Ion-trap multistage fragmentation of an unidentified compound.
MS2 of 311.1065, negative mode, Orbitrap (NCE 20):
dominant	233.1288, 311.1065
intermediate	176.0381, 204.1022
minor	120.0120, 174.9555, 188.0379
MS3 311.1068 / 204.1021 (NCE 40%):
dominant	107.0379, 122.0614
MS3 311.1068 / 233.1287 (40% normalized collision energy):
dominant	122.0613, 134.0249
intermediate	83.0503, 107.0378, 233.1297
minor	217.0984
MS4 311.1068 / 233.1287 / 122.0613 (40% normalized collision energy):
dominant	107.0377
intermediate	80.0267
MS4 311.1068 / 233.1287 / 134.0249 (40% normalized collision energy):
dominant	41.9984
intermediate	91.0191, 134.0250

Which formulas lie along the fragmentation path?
C14H19N2O4S-, minus C2H5NO2S gives C12H14NO2-
C14H19N2O4S-, minus CH2O2S gives C13H17N2O2-, minus C6H9NO gives C7H8NO-
C14H19N2O4S-, minus CH2O2S gives C13H17N2O2-, minus C6H13N gives C7H4NO2-
- Ion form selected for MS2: [M-H]-
- Write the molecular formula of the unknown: C14H20N2O4S
- Write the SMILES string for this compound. COc1ccccc1NC(=O)C1CCCN(S(C)(=O)=O)C1
